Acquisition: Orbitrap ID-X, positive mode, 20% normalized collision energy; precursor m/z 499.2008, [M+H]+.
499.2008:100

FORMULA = C25H30N4O5S
PRECURSOR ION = C25H31N4O5S+
RDBE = 13
